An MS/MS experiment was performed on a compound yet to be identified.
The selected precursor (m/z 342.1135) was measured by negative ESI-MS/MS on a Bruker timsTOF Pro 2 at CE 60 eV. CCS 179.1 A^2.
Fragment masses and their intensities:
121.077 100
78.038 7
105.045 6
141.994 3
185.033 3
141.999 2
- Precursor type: [M-H]-
- neutral_monoisotopic_mass: 343.1202
- Elemental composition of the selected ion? C14H20N3O5S-
- Neutral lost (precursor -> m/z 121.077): C7H11NO5S
- Which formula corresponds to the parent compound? C14H21N3O5S
- Substructures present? carboxylic acid; methoxy; aniline nitrogen; sulfonamide; pyridine; pyrrolidine
- Putative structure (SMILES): COCC1(C(=O)O)CCCN1S(=O)(=O)c1ccc(N(C)C)nc1
